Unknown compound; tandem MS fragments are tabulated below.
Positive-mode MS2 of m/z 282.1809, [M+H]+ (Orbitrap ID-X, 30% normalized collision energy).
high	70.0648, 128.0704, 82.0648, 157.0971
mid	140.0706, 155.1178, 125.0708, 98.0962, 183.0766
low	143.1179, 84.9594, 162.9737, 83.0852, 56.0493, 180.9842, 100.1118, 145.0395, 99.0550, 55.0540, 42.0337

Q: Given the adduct [M+H]+, what is the neutral mass? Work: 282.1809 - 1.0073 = 281.1736 Da.
Even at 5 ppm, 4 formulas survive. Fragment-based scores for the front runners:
C12H25F2N3S -0.4 ppm, 50%
C14H23N3O3 -1.1 ppm, 97%
C9H24ClN7O +1.9 ppm, 33%
C8H24N7O2P +2.5 ppm, 89%
Result: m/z 183.0766 explained (C8H11N2O3+, C14H23N3O3); not explained (C8H24N7O2P).
Note: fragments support C14H23N3O3 best. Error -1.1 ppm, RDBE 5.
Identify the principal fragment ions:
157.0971 C7H13N2O2+, loss of C7H11NO
155.1178 C8H15N2O+, loss of C6H9NO2
140.0706 C7H10NO2+, loss of C7H14N2O
128.0704 C6H10NO2+, loss of C8H14N2O
125.0708 C6H9N2O+, loss of C8H15NO2
82.0648 C5H8N+, loss of C9H16N2O3
70.0648 C4H8N+, loss of C10H16N2O3
Note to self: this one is O=C1COC2(CCN(C(=O)NC3CCCCC3)CC2)N1, C14H23N3O3.
